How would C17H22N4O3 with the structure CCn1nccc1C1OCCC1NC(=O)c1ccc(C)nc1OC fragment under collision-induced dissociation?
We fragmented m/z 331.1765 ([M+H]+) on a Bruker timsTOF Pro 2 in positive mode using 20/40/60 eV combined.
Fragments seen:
strong (>30%): 150.056
medium (5-30%): 331.177 235.109 165.104 120.045 95.025 92.050
weak (<5%): 164.119 94.066
